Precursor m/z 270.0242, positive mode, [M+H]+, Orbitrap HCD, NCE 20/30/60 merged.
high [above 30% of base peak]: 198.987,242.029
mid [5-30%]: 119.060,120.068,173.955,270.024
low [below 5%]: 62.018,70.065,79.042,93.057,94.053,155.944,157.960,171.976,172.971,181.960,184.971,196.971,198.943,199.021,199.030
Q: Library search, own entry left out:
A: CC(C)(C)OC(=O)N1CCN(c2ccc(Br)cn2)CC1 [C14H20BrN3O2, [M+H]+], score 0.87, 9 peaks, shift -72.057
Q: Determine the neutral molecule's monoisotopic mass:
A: 269.0164
Q: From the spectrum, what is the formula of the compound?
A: C10H12BrN3O
Q: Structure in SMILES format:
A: c1cc(Br)cnc1N1CCNC(=O)C1C
